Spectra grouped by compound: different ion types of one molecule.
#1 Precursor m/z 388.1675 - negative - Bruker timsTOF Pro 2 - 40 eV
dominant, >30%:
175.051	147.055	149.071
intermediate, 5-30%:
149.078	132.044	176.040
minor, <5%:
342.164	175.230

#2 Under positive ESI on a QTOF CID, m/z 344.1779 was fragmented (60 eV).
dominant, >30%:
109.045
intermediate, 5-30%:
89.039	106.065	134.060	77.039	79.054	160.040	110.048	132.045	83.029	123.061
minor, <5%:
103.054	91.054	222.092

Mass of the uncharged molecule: 343.1693 from 388.1675 as [M+HCOO]-; 343.1706 from 344.1779 as [M+H]+.
- Proposed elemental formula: C19H22FN3O2
- Major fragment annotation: from the [M+HCOO]- precursor, 175.051 C9H7N2O2-, 149.078 C10H10F-, 149.071 C8H9N2O-, 147.055 C8H7N2O-, 132.044 C8H6NO-
- What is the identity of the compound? 3-[({[2-(4-fluorophenyl)-2-methylpropyl]carbamoyl}amino)methyl]benzamide
- Structure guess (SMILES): CC(C)(CNC(=O)NCc1cccc(C(N)=O)c1)c1ccc(F)cc1
